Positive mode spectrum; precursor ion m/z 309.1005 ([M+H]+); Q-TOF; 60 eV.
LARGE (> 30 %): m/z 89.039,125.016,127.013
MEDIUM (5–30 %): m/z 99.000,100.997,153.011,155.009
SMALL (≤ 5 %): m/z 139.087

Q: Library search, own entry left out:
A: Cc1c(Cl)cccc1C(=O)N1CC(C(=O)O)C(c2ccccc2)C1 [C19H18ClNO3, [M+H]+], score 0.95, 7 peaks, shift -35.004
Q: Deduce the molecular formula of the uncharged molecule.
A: C15H17ClN2O3
Q: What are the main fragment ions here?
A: 153.011 C8H6ClO+, 125.016 C7H6Cl+, 89.039 C7H5+
Q: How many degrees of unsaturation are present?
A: 8
Q: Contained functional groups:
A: amide, imide, benzene ring, aryl chloride
Q: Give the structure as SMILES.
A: Cc1cc(C(=O)NCCN2C(=O)CCCC2=O)ccc1Cl
